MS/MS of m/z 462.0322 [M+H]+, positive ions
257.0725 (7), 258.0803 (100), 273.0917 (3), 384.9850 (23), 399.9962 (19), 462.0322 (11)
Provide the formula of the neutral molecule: C16H17FIN3O4. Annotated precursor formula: C16H18FIN3O4+. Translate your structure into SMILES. Cc1cc(C(=O)NOCCO)c(Nc2ccc(I)cc2F)n(C)c1=O. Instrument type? Orbitrap ID-X. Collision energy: NCE 20.
